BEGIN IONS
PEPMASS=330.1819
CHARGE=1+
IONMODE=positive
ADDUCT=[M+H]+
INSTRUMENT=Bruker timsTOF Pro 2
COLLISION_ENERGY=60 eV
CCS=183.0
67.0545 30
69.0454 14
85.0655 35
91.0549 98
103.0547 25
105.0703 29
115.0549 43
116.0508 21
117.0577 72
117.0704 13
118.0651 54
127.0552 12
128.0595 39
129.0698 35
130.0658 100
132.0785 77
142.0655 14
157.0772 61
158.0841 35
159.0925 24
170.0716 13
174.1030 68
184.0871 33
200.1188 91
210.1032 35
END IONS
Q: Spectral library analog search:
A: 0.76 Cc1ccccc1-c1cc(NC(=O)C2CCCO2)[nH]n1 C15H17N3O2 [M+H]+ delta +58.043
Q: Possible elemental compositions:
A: C18H23N3O3 (+2.1 ppm), C15H27ClF3NO (+3.9 ppm), C15H24F5NO (-9.7 ppm); 35 CHNOPSFCl formulas within 10 ppm
Q: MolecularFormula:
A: C18H23N3O3
Q: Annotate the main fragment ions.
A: 210.1032 C13H12N3+; 200.1188 C12H14N3+; 184.0871 C11H10N3+; 174.1030 C10H12N3+; 158.0841 C10H10N2+; 157.0772 C10H9N2+; 91.0549 C7H7+; 85.0655 C5H9O+
Q: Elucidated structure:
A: Cc1ccccc1-c1cc(NC(=O)C(C)OCC2CCCO2)[nH]n1
